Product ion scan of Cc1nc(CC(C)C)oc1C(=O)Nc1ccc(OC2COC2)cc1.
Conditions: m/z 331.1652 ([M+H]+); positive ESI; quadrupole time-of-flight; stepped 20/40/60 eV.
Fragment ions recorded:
97.0525 ... 9
98.0604 ... 4
110.0968 ... 5
138.0919 ... 9
140.1077 ... 15
166.0867 ... 5
287.1393 ... 2
301.1557 ... 17
331.1670 ... 100
CCS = 192.6
